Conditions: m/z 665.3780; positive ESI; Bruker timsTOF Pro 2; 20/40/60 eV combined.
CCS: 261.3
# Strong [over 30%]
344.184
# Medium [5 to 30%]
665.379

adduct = [2M+Na]+
formula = C18H27NO4
fragments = 344.184 C18H27NNaO4+
